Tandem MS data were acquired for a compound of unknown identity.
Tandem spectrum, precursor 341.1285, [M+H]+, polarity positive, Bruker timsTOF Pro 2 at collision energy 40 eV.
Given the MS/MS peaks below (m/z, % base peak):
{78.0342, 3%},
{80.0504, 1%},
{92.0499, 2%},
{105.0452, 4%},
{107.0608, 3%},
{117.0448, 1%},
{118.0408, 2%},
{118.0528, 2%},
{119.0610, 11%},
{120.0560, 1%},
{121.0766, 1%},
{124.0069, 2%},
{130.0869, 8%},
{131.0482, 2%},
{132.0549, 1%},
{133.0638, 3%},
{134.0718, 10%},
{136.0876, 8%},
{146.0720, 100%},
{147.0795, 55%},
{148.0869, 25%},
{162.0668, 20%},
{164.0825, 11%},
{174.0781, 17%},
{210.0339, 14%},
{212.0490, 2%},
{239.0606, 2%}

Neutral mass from [M+H]+: 341.1285 - 1.0073 = 340.1212 Da.
72 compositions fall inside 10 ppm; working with C14H20N4O4S (+2.1 ppm; RDBE 7).
Here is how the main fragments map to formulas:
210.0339 C8H8N3O2S+, loss of C6H13NO2
148.0869 C8H10N3+, loss of C6H11NO4S
146.0720 C8H8N3+, loss of C6H13NO4S
134.0718 C7H8N3+, loss of C7H13NO4S
130.0869 C6H12NO2+, loss of C8H9N3O2S
78.0342 C5H4N+, loss of C9H17N3O4S
Suggested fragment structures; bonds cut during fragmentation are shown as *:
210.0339 *S(=O)(=O)c1cnc2c(c1)c(C)nn2C
148.0869 *c1cnc2c(c1)c(C)nn2C
146.0720 *c1cnc2c(c1)c(C)nn2C
130.0869 *N(CCC)CC(=O)OC
The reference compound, c1nc2c(cc1S(=O)(=O)N(CCC)CC(=O)OC)c(C)nn2C, has the formula C14H20N4O4S.
